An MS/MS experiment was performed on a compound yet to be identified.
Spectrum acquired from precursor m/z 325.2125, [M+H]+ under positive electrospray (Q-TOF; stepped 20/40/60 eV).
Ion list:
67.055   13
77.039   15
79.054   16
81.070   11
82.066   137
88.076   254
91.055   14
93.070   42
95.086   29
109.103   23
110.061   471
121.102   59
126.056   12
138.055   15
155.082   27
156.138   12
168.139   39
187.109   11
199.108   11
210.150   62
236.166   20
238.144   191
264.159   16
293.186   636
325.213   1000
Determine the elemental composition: C17H28N2O4
Functional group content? amide; lactam; methoxy; pyrrolidine
SMILES: COCCN1CC(C(=O)N2CCC3(CCOCC3)C2C)CC1=O
